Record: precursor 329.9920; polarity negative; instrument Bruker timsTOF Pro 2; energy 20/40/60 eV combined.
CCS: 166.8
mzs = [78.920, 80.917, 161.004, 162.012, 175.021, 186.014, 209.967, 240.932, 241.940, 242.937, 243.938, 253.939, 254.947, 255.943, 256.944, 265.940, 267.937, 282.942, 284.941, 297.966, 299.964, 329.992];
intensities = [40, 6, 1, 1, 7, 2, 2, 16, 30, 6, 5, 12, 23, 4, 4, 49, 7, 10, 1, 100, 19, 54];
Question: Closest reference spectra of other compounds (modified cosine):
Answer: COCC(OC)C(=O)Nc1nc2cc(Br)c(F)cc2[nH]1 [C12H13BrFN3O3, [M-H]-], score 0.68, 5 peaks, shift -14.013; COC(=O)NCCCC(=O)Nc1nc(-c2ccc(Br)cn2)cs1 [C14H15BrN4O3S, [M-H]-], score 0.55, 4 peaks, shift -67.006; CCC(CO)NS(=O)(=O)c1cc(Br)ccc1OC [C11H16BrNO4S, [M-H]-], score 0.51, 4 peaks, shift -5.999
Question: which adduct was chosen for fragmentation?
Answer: [M-H]-
Question: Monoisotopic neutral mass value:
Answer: 330.9990
Question: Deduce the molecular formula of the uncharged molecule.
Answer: C11H14BrN3O2S
Question: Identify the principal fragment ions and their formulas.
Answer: 297.966 C10H9BrN3OS-; 265.940 C9H5BrN3S-; 253.939 C8H5BrN3S-; 241.940 C7H5BrN3S-; 78.920 Br-
Question: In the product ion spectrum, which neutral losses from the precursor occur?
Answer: CH4O (methanol) to 297.966
Question: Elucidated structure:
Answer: C(CSc1nc2cc(Br)c(C)nc2[nH]1)(OC)OC
